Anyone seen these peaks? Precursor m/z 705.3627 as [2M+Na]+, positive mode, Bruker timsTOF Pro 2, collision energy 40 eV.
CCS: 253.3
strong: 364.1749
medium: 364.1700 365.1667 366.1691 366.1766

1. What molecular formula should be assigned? C18H23N5O2
2. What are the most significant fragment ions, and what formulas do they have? 364.1749 C18H23N5NaO2+
